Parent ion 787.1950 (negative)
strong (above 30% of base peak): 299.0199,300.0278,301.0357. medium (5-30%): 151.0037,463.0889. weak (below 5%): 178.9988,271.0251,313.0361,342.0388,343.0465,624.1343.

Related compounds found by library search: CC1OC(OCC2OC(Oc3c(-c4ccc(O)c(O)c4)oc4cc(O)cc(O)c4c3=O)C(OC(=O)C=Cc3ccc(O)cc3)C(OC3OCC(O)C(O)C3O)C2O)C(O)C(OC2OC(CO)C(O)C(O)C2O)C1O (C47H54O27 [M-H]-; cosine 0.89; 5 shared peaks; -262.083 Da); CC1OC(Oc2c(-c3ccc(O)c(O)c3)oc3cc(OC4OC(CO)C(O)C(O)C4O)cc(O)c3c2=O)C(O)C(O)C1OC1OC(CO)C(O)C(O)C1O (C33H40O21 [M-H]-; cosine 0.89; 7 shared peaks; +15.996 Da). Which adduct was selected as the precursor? [M-H]-. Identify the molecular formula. C33H40O22. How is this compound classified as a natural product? Shikimates and Phenylpropanoids; Flavonoids; Flavonols. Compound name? Quercetin 3-O-beta-D-glucose-7-O-beta-D-gentiobioside. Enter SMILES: O=c1c(OC2OC(CO)C(O)C(O)C2O)c(-c2ccc(O)c(O)c2)oc2cc(OC3OC(COC4OC(CO)C(O)C(O)C4O)C(O)C(O)C3O)cc(O)c12. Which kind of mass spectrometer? Orbitrap ID-X. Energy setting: 45% (normalized).
